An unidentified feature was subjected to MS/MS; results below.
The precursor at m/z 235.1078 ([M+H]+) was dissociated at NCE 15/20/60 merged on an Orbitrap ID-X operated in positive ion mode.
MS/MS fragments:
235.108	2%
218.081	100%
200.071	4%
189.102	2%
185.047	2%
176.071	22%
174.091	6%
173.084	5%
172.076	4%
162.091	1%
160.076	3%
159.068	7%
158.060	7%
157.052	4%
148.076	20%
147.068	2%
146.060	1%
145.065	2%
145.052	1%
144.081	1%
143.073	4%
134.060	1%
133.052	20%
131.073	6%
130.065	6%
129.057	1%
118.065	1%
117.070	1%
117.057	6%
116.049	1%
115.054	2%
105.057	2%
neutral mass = 234.1004
precursor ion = C12H15N2O3+
fragments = 218.081 C12H12NO3+; 176.071 C10H10NO2+; 174.091 C11H12NO+; 159.068 C10H9NO+; 158.060 C10H8NO+; 148.076 C9H10NO+; 133.052 C8H7NO+; 130.065 C9H8N+
neutral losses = H3N (ammonia) to 218.081
diagnostic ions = 130.065 = indolylmethyl (quinolinium)
formula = C12H14N2O3
rdbe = 7
class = Organoheterocyclic compounds > Indoles and derivatives
np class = Amino acids and Peptides; Small peptides; Aminoacids
groups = carboxylic acid; methoxy; primary amine; benzene ring; indole
smiles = COc1ccc2[nH]cc(CC(N)C(=O)O)c2c1
name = 5-Methoxy-dl-tryptophan
reported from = Solanum lycopersicum
